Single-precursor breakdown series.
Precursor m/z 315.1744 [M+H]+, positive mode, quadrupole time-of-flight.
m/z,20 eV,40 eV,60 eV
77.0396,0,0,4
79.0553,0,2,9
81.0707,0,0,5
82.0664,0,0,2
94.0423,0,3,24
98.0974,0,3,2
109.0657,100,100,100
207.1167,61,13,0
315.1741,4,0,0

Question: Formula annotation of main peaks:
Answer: 207.1167 C8H19N2O2S+; 109.0657 C7H9O+; 94.0423 C6H6O+
Question: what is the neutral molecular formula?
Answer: C15H26N2O3S
Question: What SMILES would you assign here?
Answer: CCc1ccc(CN2CCCC(CN(C)S(C)(=O)=O)C2)o1
